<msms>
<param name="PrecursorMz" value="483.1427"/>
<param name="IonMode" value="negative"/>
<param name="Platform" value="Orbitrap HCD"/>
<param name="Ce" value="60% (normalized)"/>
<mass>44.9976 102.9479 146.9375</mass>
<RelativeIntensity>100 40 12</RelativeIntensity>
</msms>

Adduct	[M+HCOO]-
Formula	C22H27ClO7
Smiles	CCOc1ccc(Cc2cc(C3(OC)OC(CO)C(O)C(O)C3O)ccc2Cl)cc1
